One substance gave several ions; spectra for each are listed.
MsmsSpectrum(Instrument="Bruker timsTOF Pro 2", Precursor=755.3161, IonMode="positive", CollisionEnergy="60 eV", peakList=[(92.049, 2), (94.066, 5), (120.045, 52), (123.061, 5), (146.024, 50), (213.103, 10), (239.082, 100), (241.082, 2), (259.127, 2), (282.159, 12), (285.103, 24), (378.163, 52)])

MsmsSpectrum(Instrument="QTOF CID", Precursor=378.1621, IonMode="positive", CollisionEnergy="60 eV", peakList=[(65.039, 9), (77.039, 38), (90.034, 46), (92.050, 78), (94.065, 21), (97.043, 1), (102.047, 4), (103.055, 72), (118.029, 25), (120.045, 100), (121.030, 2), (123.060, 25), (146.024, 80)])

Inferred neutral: 377.1544 from 755.3161 as [2M+H]+; 377.1548 from 378.1621 as [M+H]+
formula: C22H20FN3O2
fragments: from the [2M+H]+ precursor, 285.103 C16H14FN2O2+, 239.082 C14H11N2O2+, 213.103 C13H13N2O+, 146.024 C8H4NO2+, 120.045 C7H6NO+
name: N-[2-(3-fluorophenyl)ethyl]-4-[(phenylcarbamoyl)amino]benzamide
smiles: O=C(Nc1ccccc1)Nc1ccc(C(=O)NCCc2cccc(F)c2)cc1
